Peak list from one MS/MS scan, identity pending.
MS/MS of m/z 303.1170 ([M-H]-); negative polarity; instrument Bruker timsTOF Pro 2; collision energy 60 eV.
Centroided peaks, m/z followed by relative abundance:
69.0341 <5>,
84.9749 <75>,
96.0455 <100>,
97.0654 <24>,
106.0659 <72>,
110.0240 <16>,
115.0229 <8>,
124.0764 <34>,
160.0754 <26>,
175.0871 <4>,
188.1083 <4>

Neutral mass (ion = [M-H]-): 303.1170 + 1.0073 = 304.1243 Da.
Formula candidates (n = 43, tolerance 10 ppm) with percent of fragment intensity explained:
C16H20N2O2S -0.9 ppm, 100%
C13H18F2N2O4 +2.7 ppm, 80%
C9H17FN8OS +4.2 ppm, 100%
C13H21FN2O3S -4.7 ppm, 100%
C11H15F3N6O -5.5 ppm, 80%
Tie-break: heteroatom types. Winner C16H20N2O2S (-0.9 ppm, RDBE 8); runner-up C9H17FN8OS needs more element kinds.
Formulas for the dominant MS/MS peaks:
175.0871 C10H11N2O-, loss of C6H8OS
160.0754 C10H10NO-, loss of C6H9NOS
124.0764 C7H10NO-, loss of C9H9NOS
115.0229 C5H7OS-, loss of C11H12N2O
106.0659 C7H8N-, loss of C9H11NO2S
97.0654 C6H9O-, loss of C10H10N2OS
96.0455 C5H6NO-, loss of C11H13NOS
84.9749 C3HOS-, loss of C13H18N2O
69.0341 C4H5O-, loss of C12H14N2OS
Fragment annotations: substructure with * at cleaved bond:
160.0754 *CC(*)C(=O)Nc1ccccc1C
106.0659 *Nc1ccccc1C
96.0455 *N(*)C(=O)C1CCC1
Identification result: 3-cyclobutanecarbonyl-N-(2-methylphenyl)-1,3-thiazolidine-4-carboxamide (C16H20N2O2S) with SMILES Cc1ccccc1NC(=O)C1CSCN1C(=O)C1CCC1.
Note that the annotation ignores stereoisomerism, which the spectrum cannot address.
